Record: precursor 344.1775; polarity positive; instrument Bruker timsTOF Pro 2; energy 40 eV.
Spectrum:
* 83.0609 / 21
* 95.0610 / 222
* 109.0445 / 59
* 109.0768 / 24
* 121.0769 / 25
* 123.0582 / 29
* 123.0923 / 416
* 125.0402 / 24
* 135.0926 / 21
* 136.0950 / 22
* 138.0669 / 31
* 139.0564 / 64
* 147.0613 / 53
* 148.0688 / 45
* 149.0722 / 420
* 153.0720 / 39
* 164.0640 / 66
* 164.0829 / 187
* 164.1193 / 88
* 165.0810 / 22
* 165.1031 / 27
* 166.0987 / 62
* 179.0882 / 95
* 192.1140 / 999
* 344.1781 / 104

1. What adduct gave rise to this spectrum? [M+H]+
2. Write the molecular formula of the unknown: C19H22FN3O2
3. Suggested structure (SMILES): C1(c2ccc(OC)c(F)c2)CC(NC(=O)c2cc(C3CC3)nn2C)C1
